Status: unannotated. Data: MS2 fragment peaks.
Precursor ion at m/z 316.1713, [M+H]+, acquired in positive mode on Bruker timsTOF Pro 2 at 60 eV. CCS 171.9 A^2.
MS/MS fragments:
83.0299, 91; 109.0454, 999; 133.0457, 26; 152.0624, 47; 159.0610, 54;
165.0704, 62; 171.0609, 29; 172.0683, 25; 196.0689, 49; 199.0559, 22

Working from [M+H]+: M = 316.1713 - 1.0073 = 315.1640 Da.
27 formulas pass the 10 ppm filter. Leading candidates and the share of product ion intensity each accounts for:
C12H22FN7S -0.4 ppm, 87%
C19H22FNO2 +1.8 ppm, 100%
C14H23ClFN5 +4.5 ppm, 83%
C12H19F2N7O +6.7 ppm, 94%
C14H20F3N5 -9.7 ppm, 88%
The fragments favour C19H22FNO2 (+1.8 ppm; RDBE 9).
Key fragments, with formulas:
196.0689 C14H9F+, loss of C5H14NO2
165.0704 C13H9+, loss of C6H14FNO2
152.0624 C12H8+, loss of C7H15FNO2
109.0454 C7H6F+, loss of C12H17NO2; fluorobenzyl
The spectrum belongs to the C19H22FNO2 compound c1ccc(COc2cccc(CN3CCCC3CO)c2)c(F)c1.
